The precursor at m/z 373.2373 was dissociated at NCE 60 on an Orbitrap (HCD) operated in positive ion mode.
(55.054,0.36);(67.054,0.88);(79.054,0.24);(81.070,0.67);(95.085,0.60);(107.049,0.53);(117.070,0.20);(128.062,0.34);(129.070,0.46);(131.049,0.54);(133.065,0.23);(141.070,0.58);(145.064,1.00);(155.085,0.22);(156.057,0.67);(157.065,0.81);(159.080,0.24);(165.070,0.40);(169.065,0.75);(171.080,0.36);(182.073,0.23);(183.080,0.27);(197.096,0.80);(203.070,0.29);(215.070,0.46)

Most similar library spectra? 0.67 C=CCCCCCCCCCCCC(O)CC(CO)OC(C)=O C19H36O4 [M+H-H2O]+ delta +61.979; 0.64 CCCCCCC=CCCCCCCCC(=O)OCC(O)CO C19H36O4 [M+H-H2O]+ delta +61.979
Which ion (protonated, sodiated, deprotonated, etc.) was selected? [M+H-H2O]+
Neutral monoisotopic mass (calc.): 390.2406
Determine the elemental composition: C23H34O5
Annotate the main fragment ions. 157.065 C11H9O+, 145.064 C10H9O+, 67.054 C5H7+
Compound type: Benzenoids > Benzene and substituted derivatives > Phenoxyacetic acid derivatives
Output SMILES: CCCCCC(O)CCC1C(O)CC2Cc3c(cccc3OCC(=O)O)CC21
What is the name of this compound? Treprostinil
